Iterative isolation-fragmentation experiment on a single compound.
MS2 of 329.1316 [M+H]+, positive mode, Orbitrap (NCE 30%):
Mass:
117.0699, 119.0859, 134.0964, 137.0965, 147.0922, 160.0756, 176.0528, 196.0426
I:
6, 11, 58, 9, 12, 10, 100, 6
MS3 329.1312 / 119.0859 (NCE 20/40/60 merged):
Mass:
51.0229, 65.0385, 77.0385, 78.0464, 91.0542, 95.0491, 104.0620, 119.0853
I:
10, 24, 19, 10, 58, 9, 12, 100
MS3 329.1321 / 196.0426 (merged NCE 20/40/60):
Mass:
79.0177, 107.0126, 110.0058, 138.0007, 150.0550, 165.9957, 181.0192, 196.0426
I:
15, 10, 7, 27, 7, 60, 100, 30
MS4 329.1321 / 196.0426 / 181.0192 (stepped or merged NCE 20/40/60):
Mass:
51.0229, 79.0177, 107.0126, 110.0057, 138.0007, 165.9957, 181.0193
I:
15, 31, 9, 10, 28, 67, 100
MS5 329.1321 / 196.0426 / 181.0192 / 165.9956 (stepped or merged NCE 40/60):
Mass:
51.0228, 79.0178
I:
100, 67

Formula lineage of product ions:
C18H21N2O2S+, minus C9H10N2O2S gives C9H11+
C18H21N2O2S+, minus C9H11N gives C9H10NO2S+, minus CH3 gives C8H7NO2S+, minus CH3 gives C7H4NO2S+
1. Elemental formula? C18H20N2O2S
2. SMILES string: c1ccc2c(c1)CN(C(=S)Nc1cc(OC)ccc1OC)CC2
3. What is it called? N-(2,5-dimethoxyphenyl)-3,4-dihydro-2(1H)-isoquinolinecarbothioamide
